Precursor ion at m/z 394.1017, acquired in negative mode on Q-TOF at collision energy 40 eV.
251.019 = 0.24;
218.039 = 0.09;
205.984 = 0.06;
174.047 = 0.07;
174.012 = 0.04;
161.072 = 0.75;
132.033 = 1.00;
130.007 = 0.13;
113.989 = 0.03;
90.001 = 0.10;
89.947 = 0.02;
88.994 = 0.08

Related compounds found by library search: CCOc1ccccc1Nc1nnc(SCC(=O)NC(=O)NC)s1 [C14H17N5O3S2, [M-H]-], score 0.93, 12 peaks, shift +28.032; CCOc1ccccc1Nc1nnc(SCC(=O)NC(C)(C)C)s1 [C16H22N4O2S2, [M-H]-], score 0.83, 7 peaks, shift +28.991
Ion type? [M-H]-
Monoisotopic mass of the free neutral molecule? 395.1086
Formulas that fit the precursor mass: C16H21N5O3S2 (+1.0 ppm), C13H14FN9O5 (-3.1 ppm), C13H26Cl2F2N3O2P (-4.6 ppm), C21H21N3OS2 (-9.2 ppm); 166 CHNOPSFCl formulas within 10 ppm
Identify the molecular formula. C16H21N5O3S2
Elemental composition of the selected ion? C16H20N5O3S2-
Which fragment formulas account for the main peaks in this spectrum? 205.984 C8H4N3S2-, 90.001 C2H4NOS-
Top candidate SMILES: CCOc1ccccc1Nc1nnc(SCC(=O)NC(=O)NC(C)C)s1
